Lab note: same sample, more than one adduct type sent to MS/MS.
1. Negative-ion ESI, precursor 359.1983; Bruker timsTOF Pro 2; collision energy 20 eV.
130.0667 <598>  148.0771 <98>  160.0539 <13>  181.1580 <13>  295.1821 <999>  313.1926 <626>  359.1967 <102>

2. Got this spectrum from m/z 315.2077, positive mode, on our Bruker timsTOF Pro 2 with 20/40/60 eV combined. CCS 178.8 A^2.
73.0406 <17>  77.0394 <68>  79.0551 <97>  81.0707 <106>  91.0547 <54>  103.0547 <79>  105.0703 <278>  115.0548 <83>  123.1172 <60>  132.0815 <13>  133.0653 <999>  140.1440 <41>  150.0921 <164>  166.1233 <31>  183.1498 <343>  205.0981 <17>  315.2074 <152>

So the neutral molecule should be 314.2001 from 359.1983 as [M+HCOO]-, 314.2004 from 315.2077 as [M+H]+.
Which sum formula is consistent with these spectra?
C19H26N2O2
Which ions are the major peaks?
from the [M+H]+ precursor, 183.1498 C10H19N2O+, 150.0921 C9H12NO+, 133.0653 C9H9O+, 105.0703 C8H9+, 81.0707 C6H9+
Tentative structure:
O=C(NCCC1=CCCCCC1)NC1c2ccccc2CC1O
